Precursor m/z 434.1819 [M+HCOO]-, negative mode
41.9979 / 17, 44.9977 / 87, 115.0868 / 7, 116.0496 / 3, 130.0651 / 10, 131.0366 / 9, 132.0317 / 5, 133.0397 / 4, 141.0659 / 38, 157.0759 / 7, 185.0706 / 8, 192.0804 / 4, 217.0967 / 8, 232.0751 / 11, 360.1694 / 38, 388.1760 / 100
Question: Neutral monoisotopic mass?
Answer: 389.1852
Question: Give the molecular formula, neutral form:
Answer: C22H23N5O2
Question: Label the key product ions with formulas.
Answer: 388.1760 C22H22N5O2-; 130.0651 C9H8N-; 41.9979 CNO-
Question: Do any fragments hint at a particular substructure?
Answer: 41.9979 = cyanate
Question: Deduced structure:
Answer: CC(C)C(C(=O)NCCc1c[nH]c2ccccc12)n1nnc2ccccc2c1=O
Question: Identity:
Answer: EiM07-17983
Question: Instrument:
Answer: Orbitrap ID-X
Question: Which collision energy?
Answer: NCE 15/20/60 merged
